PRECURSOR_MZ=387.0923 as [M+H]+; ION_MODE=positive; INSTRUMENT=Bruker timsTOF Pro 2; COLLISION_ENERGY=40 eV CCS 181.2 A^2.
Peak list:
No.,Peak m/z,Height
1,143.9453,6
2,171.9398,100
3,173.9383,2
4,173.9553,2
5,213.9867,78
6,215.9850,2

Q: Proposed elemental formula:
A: C16H23BrN2O4
Q: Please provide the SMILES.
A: CC(C)n1cc(Br)cc1C(=O)N(CCC(=O)O)C1CCOCC1
